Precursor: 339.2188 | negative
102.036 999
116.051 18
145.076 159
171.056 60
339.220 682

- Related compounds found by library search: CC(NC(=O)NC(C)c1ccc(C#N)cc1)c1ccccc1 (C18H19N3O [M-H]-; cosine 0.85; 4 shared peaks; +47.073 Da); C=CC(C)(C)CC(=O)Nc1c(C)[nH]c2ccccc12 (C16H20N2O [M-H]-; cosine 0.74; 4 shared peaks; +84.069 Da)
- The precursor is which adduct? [M-H]-
- Mass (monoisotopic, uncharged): 340.2263
- Based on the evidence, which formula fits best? C20H28N4O
- Name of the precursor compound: 1-[1-(3-cyanophenyl)ethyl]-3-(1-cyclopentylpiperidin-4-yl)urea
- Elucidated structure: CC(NC(=O)NC1CCN(C2CCCC2)CC1)c1cccc(C#N)c1
- Instrument: Bruker timsTOF Pro 2
- Which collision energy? 20/40/60 eV combined
- CCS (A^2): 198.4
